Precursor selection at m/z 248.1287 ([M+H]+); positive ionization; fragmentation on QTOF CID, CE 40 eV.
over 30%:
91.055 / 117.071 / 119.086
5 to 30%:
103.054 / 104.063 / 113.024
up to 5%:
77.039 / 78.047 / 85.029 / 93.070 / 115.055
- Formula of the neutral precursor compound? C14H17NO3
- What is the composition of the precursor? C14H18NO3+
- Output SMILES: C(Cc1ccc(C)cc1)NC(=O)C1CC1C(=O)O
- Record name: 2-{[2-(4-methylphenyl)ethyl]carbamoyl}cyclopropane-1-carboxylic acid
